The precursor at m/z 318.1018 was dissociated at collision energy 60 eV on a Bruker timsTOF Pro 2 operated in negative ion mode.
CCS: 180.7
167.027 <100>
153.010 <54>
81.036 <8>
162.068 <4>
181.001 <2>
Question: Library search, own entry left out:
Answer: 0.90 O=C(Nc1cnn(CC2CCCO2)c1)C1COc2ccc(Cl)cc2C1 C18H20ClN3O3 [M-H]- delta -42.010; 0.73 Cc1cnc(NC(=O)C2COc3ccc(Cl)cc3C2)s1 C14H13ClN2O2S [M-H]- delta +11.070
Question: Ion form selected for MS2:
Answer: [M-H]-
Question: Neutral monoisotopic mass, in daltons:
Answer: 319.1088
Question: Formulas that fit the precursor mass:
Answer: C16H18ClN3O2 (+1.0 ppm), C9H18ClN9S (-1.1 ppm), C12H24Cl2FNO3 (-8.3 ppm), C9H23ClN3O5P (+8.4 ppm); 55 CHNOPSFCl formulas within 10 ppm
Question: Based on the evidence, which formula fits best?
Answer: C16H18ClN3O2
Question: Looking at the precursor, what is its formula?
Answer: C16H17ClN3O2-
Question: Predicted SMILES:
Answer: CCc1nn(C)cc1NC(=O)C1COc2ccc(Cl)cc2C1
